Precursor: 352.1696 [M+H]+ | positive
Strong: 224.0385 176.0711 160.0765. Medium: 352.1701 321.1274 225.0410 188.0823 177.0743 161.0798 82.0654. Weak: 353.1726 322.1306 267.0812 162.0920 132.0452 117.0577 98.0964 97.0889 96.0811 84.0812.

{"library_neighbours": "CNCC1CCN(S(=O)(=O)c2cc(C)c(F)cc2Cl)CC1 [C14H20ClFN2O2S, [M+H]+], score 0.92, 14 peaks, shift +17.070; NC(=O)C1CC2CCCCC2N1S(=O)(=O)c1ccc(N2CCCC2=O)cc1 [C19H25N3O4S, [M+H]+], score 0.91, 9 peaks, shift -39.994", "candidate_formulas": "C17H25N3O3S (+1.9 ppm), C14H23F2N3O5 (+5.0 ppm), C9H21F4N7O3 (-5.3 ppm), C14H29N3O3S2 (-7.7 ppm), C13H21N9OS (+9.5 ppm); 50 CHNOPSFCl formulas within 10 ppm", "formula": "C17H25N3O3S", "smiles": "CNCC1CCCN(S(=O)(=O)c2ccc(N3CCCC3=O)cc2)C1", "instrument": "Bruker timsTOF Pro 2", "collision_energy": "40 eV", "ccs": "183.5"}
